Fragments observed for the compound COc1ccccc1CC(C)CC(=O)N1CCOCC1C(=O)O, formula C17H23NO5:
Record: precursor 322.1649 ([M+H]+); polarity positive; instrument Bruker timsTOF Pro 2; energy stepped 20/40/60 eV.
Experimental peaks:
<pre>
86.0609; 10 "C4H8NO+"
91.0548; 36 "C7H7+"
93.0707; 4 "C7H9+"
115.0550; 3 "C9H7+"
121.0657; 56 "C8H9O+"
132.0662; 24 "C5H10NO3+"
141.0710; 2 "C11H9+"
149.0973; 7 "C10H13O+"
158.0736; 12 "C11H10O+"
163.1129; 2 "C11H15O+"
173.0973; 12 "C12H13O+"
191.1080; 100 "C12H15O2+"
322.1655; 5 "C17H24NO5+"
</pre>
CCS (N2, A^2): 173.3
